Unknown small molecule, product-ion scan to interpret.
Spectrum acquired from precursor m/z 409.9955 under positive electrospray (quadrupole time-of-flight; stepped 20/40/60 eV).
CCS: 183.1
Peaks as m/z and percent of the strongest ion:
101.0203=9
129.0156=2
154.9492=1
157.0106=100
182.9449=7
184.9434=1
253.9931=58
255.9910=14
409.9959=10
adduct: [M+H]+
neutral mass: 408.9874
formula: C16H10BrF2N3O3
name: N-{[5-(3-bromophenyl)-1,2,4-oxadiazol-3-yl]methyl}-2,4-difluoro-6-hydroxybenzamide
smiles: O=C(NCc1noc(-c2cccc(Br)c2)n1)c1c(O)cc(F)cc1F
